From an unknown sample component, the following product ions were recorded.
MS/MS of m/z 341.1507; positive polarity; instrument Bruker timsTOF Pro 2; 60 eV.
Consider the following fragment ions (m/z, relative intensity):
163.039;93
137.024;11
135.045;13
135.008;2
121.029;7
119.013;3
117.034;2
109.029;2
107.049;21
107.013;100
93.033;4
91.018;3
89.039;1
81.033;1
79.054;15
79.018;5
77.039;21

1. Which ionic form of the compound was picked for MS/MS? [M+H]+
2. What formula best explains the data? C19H20N2O4
3. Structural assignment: O=C(Nc1ccccc1N1CCOCC1)c1cccc2c1OCCO2
